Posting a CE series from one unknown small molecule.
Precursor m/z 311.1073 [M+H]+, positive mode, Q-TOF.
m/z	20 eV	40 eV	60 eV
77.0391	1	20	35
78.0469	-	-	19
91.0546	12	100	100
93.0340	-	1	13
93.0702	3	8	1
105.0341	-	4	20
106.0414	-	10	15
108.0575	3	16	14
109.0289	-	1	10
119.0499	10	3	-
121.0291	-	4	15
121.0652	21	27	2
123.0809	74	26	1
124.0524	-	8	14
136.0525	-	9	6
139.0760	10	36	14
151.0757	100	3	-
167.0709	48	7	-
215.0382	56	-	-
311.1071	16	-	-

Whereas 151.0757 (C9H11O2+) is the most intense fragment under gentle conditions, 91.0546 (C7H7+) prevails under harsh ones.
- Fragment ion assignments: 215.0382 C9H11O4S+, 151.0757 C9H11O2+, 139.0760 C8H11O2+, 123.0809 C8H11O+, 121.0652 C8H9O+, 119.0499 C8H7O+, 108.0575 C7H8O+, 106.0414 C7H6O+
- Formula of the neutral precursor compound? C14H18N2O4S
- Best-matching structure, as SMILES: COc1cc(S(=O)(=O)n2nc(C)cc2C)c(OC)cc1C
